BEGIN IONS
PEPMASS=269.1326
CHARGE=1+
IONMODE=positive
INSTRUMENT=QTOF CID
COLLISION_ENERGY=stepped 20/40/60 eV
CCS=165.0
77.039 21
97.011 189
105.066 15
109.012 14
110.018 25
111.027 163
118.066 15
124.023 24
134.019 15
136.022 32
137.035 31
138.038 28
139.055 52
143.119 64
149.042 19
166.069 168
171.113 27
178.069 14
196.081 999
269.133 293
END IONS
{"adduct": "[M+H]+", "candidate_formulas": "C21H16 (+0.5 ppm), C10H21FN2O3S (-1.4 ppm), C13H20N2O2S (+2.9 ppm), C10H19ClF2N4 (-4.9 ppm), C8H21ClN6S (+6.1 ppm); 19 CHNOPSFCl formulas within 10 ppm", "formula": "C13H20N2O2S", "fragments": "196.081 C10H14NOS+; 166.069 C9H12NS+; 143.119 C7H15N2O+; 111.027 C6H7S+; 97.011 C5H5S+", "smiles": "CNC(=O)CCN1CC(C)OC(c2ccsc2)C1"}
